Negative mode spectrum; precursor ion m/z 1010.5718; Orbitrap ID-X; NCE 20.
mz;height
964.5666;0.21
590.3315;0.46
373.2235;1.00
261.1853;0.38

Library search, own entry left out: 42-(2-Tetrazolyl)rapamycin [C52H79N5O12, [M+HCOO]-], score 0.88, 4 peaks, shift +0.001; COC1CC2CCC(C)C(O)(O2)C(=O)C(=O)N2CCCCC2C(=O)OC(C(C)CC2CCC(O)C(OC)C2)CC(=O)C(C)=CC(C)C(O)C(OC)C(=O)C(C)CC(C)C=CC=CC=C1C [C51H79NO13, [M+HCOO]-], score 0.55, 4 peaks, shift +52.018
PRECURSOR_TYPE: [M+HCOO]-
Mass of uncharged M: 965.5725
What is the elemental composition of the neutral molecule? C52H79N5O12
Report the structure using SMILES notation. COC1CC2CCC(C)C(O)(O2)C(=O)C(=O)N2CCCCC2C(=O)OC(C(C)CC2CCC(n3cnnn3)C(OC)C2)CC(=O)C(C)C=C(C)C(O)C(OC)C(=O)C(C)CC(C)C=CC=CC=C1C
Identity: Zotarolimus
